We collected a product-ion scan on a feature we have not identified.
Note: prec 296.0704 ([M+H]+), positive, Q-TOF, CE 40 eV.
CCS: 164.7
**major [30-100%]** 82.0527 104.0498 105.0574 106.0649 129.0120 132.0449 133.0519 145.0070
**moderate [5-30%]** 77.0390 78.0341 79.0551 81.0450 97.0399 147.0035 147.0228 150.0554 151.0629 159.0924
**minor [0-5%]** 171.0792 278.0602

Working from [M+H]+: M = 296.0704 - 1.0073 = 295.0631 Da.
Neutral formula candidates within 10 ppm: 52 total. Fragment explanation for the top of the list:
C12H13N3O4S +1.5 ppm, 99%
C7H14ClN7O2S +4.4 ppm, 93%
C8H12F2N5O3P -4.9 ppm, 99%
Equal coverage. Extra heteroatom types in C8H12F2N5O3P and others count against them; C12H13N3O4S stands (+1.5 ppm, RDBE 8).
Interpreting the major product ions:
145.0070 C4H5N2O2S+, loss of C8H9NO2
133.0519 C8H7NO+, loss of C4H7N2O3S
132.0449 C8H6NO+, loss of C4H8N2O3S
129.0120 C4H5N2OS+, loss of C8H9NO3
106.0649 C7H8N+, loss of C5H6N2O4S
105.0574 C7H7N+, loss of C5H7N2O4S
104.0498 C7H6N+, loss of C5H8N2O4S
82.0527 C4H6N2+, loss of C8H8NO4S
77.0390 C6H5+, loss of C6H9N3O4S; phenyl
Our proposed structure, Cc1ccc(NS(=O)(=O)c2cnn(C)c2)cc1C(=O)O, matches the formula C12H13N3O4S.
